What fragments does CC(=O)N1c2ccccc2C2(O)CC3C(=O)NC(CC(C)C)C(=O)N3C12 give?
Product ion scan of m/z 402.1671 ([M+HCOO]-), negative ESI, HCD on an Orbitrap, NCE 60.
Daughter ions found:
strong (>30%): 183.113 132.045 181.098 44.998 160.076 153.103 41.998 124.027
